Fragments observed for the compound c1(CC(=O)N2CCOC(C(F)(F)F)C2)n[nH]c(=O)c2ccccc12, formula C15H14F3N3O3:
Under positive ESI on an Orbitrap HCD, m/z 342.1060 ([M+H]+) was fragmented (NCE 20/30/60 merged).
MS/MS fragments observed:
342.1062 45 C15H15F3N3O3+
187.0503 49 C10H7N2O2+
159.0553 100 C9H7N2O+
156.0630 10 C5H9F3NO+
132.0443 3
131.0603 8 C8H7N2+
131.0490 12
103.0540 77
95.0490 6
